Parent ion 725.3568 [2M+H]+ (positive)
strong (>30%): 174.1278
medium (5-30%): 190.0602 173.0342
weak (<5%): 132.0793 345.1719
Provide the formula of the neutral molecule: C21H22N4O2
Which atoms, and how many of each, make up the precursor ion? C42H45N8O4+
rdbe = 13
Functional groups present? amide, aniline nitrogen, benzene ring, pyrrolidine
Suggested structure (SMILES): CC(NC(=O)c1n[nH]c2ccccc2c1=O)c1cccc(N2CCCC2)c1
Which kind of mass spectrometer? Bruker timsTOF Pro 2
CE: 60 eV
Collision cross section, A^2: 270.0
